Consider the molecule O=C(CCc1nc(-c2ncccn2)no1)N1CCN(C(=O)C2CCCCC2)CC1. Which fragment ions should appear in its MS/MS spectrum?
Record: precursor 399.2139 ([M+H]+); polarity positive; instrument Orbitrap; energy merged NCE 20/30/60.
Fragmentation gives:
55.0177   3, 55.0541   31, 83.0854   38, 87.0915   24
97.0395   3, 98.0598   2, 121.0507   57, 175.0614   8
203.0563   15, 289.1407   100, 399.2140   13
